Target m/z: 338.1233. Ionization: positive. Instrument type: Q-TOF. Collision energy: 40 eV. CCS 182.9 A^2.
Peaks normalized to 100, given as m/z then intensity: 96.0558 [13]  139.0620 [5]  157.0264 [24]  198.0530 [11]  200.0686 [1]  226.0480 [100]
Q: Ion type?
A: [M+H]+
Q: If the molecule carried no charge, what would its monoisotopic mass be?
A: 337.1150
Q: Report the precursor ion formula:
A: C15H15F3N5O+
Q: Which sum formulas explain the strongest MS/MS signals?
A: 226.0480 C11H7F3NO+, 198.0530 C10H7F3N+, 139.0620 C5H7N4O+, 96.0558 C4H6N3+
Q: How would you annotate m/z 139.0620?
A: C5H7N4O+
Q: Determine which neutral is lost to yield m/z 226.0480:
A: C4H8N4
Q: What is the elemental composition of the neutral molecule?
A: C15H14F3N5O
Q: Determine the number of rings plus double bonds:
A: 10
Q: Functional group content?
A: amide, benzene ring, indole, trifluoromethyl
Q: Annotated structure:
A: Cn1c(C(=O)NCCc2nnc[nH]2)cc2cc(C(F)(F)F)ccc21
